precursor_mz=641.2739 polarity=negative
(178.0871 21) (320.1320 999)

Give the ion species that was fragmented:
[2M-H]-
Provide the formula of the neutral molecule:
C17H23NO3S
SMILES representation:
Cc1ccccc1C(CC(=O)O)NC(=O)CC1CCSCC1
Which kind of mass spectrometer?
Bruker timsTOF Pro 2
Collision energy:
20 eV
CCS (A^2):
253.2
